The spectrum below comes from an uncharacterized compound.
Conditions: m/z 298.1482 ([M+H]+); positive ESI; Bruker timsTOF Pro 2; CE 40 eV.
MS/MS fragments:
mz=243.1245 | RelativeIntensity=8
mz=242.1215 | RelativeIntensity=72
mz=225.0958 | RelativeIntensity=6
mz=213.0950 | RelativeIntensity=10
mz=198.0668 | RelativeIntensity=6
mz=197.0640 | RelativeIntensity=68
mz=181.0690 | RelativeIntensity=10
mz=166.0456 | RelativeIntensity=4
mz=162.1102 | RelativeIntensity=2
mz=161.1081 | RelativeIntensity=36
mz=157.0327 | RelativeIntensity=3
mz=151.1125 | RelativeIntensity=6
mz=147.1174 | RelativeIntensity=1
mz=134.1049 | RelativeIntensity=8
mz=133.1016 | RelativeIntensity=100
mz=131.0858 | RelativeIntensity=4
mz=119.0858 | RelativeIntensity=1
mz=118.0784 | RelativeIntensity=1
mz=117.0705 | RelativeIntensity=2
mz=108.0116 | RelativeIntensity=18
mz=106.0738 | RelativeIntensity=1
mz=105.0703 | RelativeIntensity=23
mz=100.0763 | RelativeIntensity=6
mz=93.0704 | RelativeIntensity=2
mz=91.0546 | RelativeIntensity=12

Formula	C15H23NO3S
Name	N-[2-(4-tert-butylbenzenesulfonyl)ethyl]propanamide
Smiles	CCC(=O)NCCS(=O)(=O)c1ccc(C(C)(C)C)cc1
